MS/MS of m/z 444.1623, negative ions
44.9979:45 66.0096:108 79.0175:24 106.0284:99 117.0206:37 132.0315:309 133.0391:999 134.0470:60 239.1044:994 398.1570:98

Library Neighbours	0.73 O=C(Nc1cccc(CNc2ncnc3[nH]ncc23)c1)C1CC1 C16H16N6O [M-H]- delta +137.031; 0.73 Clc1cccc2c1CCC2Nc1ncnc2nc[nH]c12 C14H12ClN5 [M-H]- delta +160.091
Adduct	[M+HCOO]-
Formula	C18H21N7O4
Diagnostic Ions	134.0470 = deprotonated adenine
Class	Purine nucleosides
Smiles	CNC(=O)C1OC(n2cnc3c(NCc4ccc(N)cc4)ncnc32)C(O)C1O
Name	Ab-meca
Instrument	Orbitrap ID-X, MSn scans merged into one pseudo-MS2
Collision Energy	stepped or merged NCE 15/20/40/60
